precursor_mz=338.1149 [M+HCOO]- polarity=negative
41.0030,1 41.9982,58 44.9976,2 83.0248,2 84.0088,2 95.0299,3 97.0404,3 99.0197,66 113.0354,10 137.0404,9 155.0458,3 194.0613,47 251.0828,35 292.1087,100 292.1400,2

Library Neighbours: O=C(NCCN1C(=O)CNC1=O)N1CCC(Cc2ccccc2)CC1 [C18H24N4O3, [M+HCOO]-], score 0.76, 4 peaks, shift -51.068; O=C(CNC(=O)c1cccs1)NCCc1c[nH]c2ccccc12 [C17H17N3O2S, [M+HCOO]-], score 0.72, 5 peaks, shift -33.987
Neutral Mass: 293.1176
Formula: C14H16FN3O3
Precursor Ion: C15H17FN3O5-
Fragments: 137.0404 C8H6FO-; 113.0354 C4H5N2O2-; 41.9982 CNO-
Groups: alcohol; urea; benzene ring; aryl fluoride
Smiles: Cc1nocc1NC(=O)NCC(C)(O)c1ccc(F)cc1
Instrument: Orbitrap ID-X, MSn scans merged into one pseudo-MS2
Collision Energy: merged NCE 15/20/40/60
